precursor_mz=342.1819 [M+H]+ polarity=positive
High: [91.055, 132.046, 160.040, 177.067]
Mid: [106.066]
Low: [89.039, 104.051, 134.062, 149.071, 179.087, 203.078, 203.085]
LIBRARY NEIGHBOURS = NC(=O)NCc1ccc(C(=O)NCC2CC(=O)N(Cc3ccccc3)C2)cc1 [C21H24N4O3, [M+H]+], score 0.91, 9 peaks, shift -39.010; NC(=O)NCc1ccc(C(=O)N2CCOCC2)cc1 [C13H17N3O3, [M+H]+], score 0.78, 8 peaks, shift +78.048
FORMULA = C19H23N3O3
DIAGNOSTIC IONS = 91.055 = benzyl/tropylium
RDBE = 10
SMILES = COCCN(Cc1ccccc1)C(=O)c1ccc(CNC(N)=O)cc1
INSTRUMENT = Bruker timsTOF Pro 2
COLLISION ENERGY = 40 eV
CCS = 185.2
